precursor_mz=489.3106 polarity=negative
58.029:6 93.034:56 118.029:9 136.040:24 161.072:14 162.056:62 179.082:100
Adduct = [M-H]-
Candidate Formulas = C26H42F4N2O2 (-0.7 ppm), C31H42N2O3 (-3.4 ppm), C23H44ClFN6O2 (-4.0 ppm); 44 CHNOPSFCl formulas within 5 ppm
Formula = C31H42N2O3
Name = Edasalonexent
Smiles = c1(O)ccccc1C(=O)NCCNC(=O)CCC=CCC=CCC=CCC=CCC=CCC=CCC
Instrument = Orbitrap ID-X
Collision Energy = 60% (normalized)
